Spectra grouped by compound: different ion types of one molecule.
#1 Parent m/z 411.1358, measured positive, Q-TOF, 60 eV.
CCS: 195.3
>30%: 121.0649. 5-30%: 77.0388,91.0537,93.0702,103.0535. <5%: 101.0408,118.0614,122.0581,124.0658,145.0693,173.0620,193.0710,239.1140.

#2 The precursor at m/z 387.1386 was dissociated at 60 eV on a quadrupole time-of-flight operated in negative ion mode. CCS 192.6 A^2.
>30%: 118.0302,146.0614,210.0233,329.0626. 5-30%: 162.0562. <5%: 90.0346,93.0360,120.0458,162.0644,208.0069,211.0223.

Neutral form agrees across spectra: 388.1466 from 411.1358 as [M+Na]+; 388.1459 from 387.1386 as [M-H]-.
Elemental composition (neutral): C20H24N2O4S
Peak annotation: from the [M-H]- precursor, 329.0626 C16H13N2O4S-; 210.0233 C9H8NO3S-; 146.0614 C9H8NO-; 118.0302 C7H4NO-; 90.0346 C6H4N-
Putative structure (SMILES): c1(OC(C)C)ccc(C(C)NS(=O)(=O)c2ccc3c(c2)C(=O)NCC3)cc1
